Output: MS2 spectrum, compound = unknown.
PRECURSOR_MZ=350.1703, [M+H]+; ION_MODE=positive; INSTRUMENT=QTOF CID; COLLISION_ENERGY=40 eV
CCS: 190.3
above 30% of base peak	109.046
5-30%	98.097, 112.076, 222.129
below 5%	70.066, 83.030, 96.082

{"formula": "C18H24FN3OS", "smiles": "CC(C)c1nnc(CN2CCC(OCc3ccccc3F)CC2)s1"}
